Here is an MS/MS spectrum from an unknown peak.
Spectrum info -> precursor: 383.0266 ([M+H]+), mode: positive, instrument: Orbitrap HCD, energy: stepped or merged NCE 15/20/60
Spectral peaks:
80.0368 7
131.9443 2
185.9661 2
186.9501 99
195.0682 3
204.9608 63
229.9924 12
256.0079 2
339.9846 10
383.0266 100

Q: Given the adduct [M+H]+, what is the neutral mass? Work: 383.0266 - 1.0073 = 382.0193 Da.
The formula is C15H16BrClN4O (-0.7 ppm, RDBE 9).
Product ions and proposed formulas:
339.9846 C13H12BrClN3O+, loss of C2H5N
229.9924 C7H9BrN3O+, loss of C8H8ClN
195.0682 C10H12ClN2+, loss of C5H5BrN2O
186.9501 C5H4BrN2O+, loss of C10H13ClN2
80.0368 C4H4N2+, loss of C11H13BrClN2O
Fragmentation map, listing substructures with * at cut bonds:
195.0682 *N1CCN(c2cccc(Cl)c2)CC1
186.9501 *C(=O)c1nn(C)cc1Br
80.0368 *c1cn(C)nc1*
Top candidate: 1-[(4-bromo-1-methyl-1H-pyrazol-3-yl)carbonyl]-4-(3-chlorophenyl)piperazine, C15H16BrClN4O, SMILES Cn1cc(Br)c(C(=O)N2CCN(c3cccc(Cl)c3)CC2)n1
